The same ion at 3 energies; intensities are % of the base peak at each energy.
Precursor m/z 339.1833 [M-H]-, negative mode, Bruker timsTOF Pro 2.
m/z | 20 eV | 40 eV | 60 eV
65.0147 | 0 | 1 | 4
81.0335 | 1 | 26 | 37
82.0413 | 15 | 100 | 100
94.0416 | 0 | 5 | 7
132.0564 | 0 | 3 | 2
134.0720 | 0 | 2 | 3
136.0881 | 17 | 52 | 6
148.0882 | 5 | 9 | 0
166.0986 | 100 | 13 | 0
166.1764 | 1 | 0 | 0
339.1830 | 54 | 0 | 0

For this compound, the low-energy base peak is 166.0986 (C8H12N3O-) and the high-energy base peak is 82.0413 (C3H4N3-).
Assign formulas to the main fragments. 166.0986 C8H12N3O-, 136.0881 C7H10N3-, 82.0413 C3H4N3-. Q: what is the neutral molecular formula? C19H24N4O2. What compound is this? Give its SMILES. O=C(NCc1ccc(C2CC2)cc1)Nc1ccnn1CC1CCOC1.
